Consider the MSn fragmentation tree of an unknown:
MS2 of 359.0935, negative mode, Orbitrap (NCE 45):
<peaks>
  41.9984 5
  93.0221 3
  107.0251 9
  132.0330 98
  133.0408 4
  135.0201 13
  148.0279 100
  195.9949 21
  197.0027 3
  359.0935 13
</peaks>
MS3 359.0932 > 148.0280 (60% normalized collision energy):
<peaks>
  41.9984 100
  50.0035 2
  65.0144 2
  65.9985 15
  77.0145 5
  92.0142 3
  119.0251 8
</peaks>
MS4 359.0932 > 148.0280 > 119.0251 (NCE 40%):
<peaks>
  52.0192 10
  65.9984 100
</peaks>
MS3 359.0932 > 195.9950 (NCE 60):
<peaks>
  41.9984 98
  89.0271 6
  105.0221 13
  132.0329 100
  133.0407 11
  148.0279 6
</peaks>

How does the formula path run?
C15H15N6O3S- -(C8H11N4)-> C7H4N2O3S-
{"adduct": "[M-H]-", "formula": "C15H16N6O3S", "smiles": "O=c1[nH]c2ccc(S(=O)(=O)N3CCN(c4cccnn4)CC3)cc2[nH]1"}
